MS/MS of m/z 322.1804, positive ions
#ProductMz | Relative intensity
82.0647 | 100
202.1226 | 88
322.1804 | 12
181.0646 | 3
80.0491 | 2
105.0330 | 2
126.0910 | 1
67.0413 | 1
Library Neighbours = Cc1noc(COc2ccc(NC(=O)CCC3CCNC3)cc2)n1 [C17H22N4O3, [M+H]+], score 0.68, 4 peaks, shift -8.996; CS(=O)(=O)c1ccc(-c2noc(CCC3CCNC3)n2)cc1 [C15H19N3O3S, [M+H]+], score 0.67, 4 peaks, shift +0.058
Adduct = [M+H]+
Candidate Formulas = C21H23NO2 (+0.8 ppm), C14H23N7S (-1.4 ppm), C15H29Cl2N3 (-2.3 ppm); 14 CHNOPSFCl formulas within 5 ppm
Formula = C21H23NO2
Fragments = 202.1226 C13H16NO+; 82.0647 C5H8N+
Class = Organooxygen compounds
Smiles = C(=O)(CC1CCCC(CC(=O)c2ccccc2)N1)c1ccccc1
Name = 2-(6-phenacylpiperidin-2-yl)-1-phenylethanone
Main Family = Campanulaceae
Instrument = Orbitrap ID-X
Collision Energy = NCE 20/30/60 merged
